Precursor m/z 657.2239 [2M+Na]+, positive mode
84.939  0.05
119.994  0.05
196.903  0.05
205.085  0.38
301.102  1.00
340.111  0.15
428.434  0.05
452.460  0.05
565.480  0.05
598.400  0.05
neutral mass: 317.1176
formula: C16H16FN3O3
instrument: Bruker timsTOF Pro 2
collision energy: 60 eV
ccs: 244.6
